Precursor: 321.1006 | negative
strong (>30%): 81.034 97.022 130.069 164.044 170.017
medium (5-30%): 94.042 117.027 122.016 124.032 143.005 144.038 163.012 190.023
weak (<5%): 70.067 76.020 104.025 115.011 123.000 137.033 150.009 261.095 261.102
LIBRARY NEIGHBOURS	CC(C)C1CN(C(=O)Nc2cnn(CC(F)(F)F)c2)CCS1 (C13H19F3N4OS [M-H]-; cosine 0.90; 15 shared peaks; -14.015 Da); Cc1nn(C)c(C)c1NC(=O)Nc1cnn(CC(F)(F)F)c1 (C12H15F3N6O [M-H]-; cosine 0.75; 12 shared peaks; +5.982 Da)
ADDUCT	[M-H]-
FORMULA	C12H17F3N4OS
FRAGMENTS	190.023 C6H3F3N3O-, 164.044 C5H5F3N3-, 130.069 C6H12NS-, 122.016 C5HFN3-, 81.034 C5H5O-
SMILES	c1nn(CC(F)(F)F)cc1NC(=O)N1CCSC(C)(C)C1
NAME	2,2-dimethyl-N-[1-(2,2,2-trifluoroethyl)-1H-pyrazol-4-yl]thiomorpholine-4-carboxamide
INSTRUMENT	Bruker timsTOF Pro 2
COLLISION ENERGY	40 eV
CCS	174.2
